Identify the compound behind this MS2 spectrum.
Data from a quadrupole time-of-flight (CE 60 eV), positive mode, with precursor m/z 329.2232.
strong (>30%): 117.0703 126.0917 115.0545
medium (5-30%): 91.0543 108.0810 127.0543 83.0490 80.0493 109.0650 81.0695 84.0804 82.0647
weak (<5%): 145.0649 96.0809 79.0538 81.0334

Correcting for [M+H]+, the parent compound comes out at 329.2232 - 1.0073 = 328.2159 Da.
Mass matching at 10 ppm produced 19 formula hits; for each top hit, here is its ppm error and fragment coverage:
C20H28N2O2 +2.6 ppm, 97%
C13H25FN8O +7.3 ppm, 79%
C15H26F2N6 -8.5 ppm, 53%
C25H28 -9.7 ppm, 60%
best_formula=C20H28N2O2 ppm_error=+2.6 rdbe=8
Diagnostic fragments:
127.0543 C10H7+, loss of C10H22N2O2
126.0917 C7H12NO+, loss of C13H17NO
117.0703 C9H9+, loss of C11H20N2O2
115.0545 C9H7+, loss of C11H22N2O2
108.0810 C7H10N+, loss of C13H19NO2
91.0543 C7H7+, loss of C13H22N2O2; benzyl/tropylium
83.0490 C5H7O+, loss of C15H22N2O
Spectrum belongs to 2-(1-{4-[4-(propan-2-yl)phenyl]but-3-enoyl}piperidin-3-yl)acetamide (C20H28N2O2); structure given as CC(C)c1ccc(C=CCC(=O)N2CCCC(CC(N)=O)C2)cc1.
